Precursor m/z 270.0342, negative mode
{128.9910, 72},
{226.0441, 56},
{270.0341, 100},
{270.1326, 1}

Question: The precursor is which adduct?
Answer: [M-H]-
Question: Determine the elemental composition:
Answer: C12H11ClFNO3
Question: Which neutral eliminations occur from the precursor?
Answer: CO2 (carbon dioxide) to 226.0441
Question: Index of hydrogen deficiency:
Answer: 7
Question: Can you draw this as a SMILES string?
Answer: O=C(O)C1CCN(C(=O)c2cccc(F)c2Cl)C1
Question: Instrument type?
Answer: Bruker timsTOF Pro 2
Question: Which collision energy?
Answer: stepped 20/40/60 eV
Question: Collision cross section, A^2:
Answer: 169.6
